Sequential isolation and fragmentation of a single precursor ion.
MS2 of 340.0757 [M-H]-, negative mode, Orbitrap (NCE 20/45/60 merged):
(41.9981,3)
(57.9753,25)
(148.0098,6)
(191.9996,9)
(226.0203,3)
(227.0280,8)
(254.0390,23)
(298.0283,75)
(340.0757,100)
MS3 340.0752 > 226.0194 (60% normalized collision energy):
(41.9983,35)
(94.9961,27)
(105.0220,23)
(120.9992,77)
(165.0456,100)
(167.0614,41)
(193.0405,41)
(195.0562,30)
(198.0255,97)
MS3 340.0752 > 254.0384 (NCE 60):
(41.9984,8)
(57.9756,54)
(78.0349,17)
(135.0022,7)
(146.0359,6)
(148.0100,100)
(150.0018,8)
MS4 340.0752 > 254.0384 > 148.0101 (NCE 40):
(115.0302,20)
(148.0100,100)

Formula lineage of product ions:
C17H14N3O3S- -(C5H8NO2)-> C12H6N2OS-
C17H14N3O3S- -(C4H6O2)-> C13H8N3OS- -(C6H4NO)-> C7H4N2S-
Q: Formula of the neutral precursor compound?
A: C17H15N3O3S
Q: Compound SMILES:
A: CC(C)OC(=O)c1ccc2nc(NC(=O)c3cccnc3)sc2c1
